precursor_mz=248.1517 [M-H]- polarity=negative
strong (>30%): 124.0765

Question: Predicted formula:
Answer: C12H19N5O
Question: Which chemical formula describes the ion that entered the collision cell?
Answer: C12H18N5O-
Question: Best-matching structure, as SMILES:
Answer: C1CCC2C1C2C(=O)NC(CCC)c1nnn[nH]1
Question: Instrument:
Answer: Bruker timsTOF Pro 2
Question: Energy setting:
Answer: 40 eV
Question: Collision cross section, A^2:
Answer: 169.7
